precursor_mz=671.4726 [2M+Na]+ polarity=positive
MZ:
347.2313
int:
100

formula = C18H32N2O3
precursor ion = C36H64N4NaO6+
fragments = 347.2313 C18H32N2NaO3+
instrument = Bruker timsTOF Pro 2
collision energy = 40 eV
ccs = 267.0
